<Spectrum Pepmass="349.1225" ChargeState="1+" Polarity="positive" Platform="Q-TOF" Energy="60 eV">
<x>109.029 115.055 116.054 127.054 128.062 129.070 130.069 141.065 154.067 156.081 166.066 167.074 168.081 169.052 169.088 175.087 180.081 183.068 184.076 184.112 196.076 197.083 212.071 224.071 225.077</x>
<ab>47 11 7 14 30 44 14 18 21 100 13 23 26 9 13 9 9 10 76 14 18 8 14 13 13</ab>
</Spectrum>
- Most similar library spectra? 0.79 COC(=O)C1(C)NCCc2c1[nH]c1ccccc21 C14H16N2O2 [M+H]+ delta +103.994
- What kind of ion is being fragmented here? [M+H]+
- Give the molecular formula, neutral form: C17H20N2O4S
- formula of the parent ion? C17H21N2O4S+
- Going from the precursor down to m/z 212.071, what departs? C4H11NO2S
- Structural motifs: amide; sulfonamide; benzene ring; furan
- 2D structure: Cc1ccoc1C(=O)N1CCCc2ccc(S(=O)(=O)N(C)C)cc21
- Can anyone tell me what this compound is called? N,N-dimethyl-1-(3-methylfuran-2-carbonyl)-1,2,3,4-tetrahydroquinoline-7-sulfonamide
